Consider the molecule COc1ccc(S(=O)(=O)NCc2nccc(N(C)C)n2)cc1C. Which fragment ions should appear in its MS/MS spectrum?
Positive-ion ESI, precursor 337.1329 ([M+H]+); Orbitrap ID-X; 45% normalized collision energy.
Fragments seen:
# m/z	norm. int.
271.1555	0.21
215.0600	0.47
185.0270	0.38
152.1058	0.74
151.0979	1.00
149.0711	0.84
139.0755	0.45
137.0598	0.54
136.0870	0.19
124.0870	0.18
109.0648	0.15
91.0543	0.46
